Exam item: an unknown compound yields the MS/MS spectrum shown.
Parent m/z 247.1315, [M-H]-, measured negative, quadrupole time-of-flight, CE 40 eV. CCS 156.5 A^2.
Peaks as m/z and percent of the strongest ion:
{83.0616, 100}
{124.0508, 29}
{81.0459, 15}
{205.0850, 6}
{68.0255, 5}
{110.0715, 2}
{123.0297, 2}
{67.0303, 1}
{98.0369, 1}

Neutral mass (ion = [M-H]-): 247.1315 + 1.0073 = 248.1388 Da.
Elemental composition C11H16N6O (+0.9 ppm, RDBE 7), picked from 12 formulas within 10 ppm.
MS2 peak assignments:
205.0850 C8H9N6O-, loss of propene (C3H6)
124.0508 C5H6N3O-, loss of C6H9N3
83.0616 C4H7N2-, loss of C7H8N4O
81.0459 C4H5N2-, loss of C7H10N4O
68.0255 C2H2N3-, loss of C9H13N3O
Explained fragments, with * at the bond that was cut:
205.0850 *n1ncnc1CNC(=O)c1ccnn1C
124.0508 *NC(=O)c1ccnn1C
83.0616 *c1ccnn1C
81.0459 *c1ccnn1C
Thus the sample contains 1-methyl-N-{[1-(propan-2-yl)-1H-1,2,4-triazol-5-yl]methyl}-1H-pyrazole-5-carboxamide (C11H16N6O), drawn as CC(C)n1ncnc1CNC(=O)c1ccnn1C.
